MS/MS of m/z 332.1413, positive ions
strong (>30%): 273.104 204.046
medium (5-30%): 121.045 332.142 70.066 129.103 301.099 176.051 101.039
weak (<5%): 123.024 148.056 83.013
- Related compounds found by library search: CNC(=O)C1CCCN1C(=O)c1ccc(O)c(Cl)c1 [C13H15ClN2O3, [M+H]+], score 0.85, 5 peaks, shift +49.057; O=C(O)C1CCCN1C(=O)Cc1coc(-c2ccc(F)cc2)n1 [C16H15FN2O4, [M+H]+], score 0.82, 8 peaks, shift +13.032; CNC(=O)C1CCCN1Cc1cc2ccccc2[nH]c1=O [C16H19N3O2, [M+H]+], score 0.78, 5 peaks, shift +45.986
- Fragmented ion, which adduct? [M+H]+
- Determine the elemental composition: C17H18FN3O3
- SMILES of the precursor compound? CNC(=O)C1CCCN1C(=O)Cc1coc(-c2ccc(F)cc2)n1
- Which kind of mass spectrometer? Bruker timsTOF Pro 2
- CE: 20/40/60 eV combined
- Collision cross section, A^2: 172.6
